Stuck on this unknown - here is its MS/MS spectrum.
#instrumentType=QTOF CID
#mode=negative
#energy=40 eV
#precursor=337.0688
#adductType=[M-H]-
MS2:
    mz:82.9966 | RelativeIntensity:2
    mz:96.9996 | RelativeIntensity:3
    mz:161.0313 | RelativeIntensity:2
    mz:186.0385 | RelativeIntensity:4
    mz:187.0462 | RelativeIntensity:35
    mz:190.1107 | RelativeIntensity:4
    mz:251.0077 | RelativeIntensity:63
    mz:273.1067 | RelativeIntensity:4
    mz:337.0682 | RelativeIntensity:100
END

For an [M-H]- ion, the uncharged species has mass 337.0688 + 1.0073 = 338.0761 Da.
10 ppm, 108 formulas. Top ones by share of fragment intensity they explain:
C9H17F3N2O6S +0.4 ppm, 100%
C15H18N2O3S2 +0.6 ppm, 100%
C9H19N6O2PS2 +3.6 ppm, 100%
Parsimony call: C15H18N2O3S2 (+0.6 ppm, RDBE 8) beats C9H17F3N2O6S, which covers the fragments equally but needs more heteroatom kinds.
Fragment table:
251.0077 C11H9NO2S2-, loss of C4H8NO
190.1107 C11H14N2O-, loss of C4H3O2S2
Assigned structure O=S(=O)(Nc1cccc(CN2CCOCC2)c1)c1cccs1; molecular formula C15H18N2O3S2.
